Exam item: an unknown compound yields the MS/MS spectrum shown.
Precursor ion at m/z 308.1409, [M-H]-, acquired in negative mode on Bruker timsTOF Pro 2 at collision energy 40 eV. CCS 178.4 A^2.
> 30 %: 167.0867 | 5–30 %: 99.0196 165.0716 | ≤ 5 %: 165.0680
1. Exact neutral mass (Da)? 309.1477
2. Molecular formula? C18H19N3O2
3. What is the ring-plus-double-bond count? 11
4. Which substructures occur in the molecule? amide; urea; benzene ring
5. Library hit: N-(2,2-diphenylethyl)-2-oxoimidazolidine-4-carboxamide
6. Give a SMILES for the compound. O=C1NCC(C(=O)NCC(c2ccccc2)c2ccccc2)N1
